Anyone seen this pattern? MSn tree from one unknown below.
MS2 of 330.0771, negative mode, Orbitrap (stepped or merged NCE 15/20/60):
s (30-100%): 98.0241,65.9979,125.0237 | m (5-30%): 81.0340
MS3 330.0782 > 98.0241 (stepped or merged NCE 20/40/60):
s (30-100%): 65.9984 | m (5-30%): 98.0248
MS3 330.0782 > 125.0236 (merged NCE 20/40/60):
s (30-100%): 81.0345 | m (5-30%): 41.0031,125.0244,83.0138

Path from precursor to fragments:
C17H13FNO5- -(C13H9FO3)-> C4H4NO2-
C17H13FNO5- -(C11H8FNO2)-> C6H5O3-
adduct: [M-H]-
formula: C17H14FNO5
smiles: COC(=O)C1=C(N)Oc2cc(C)oc(=O)c2C1c1ccccc1F
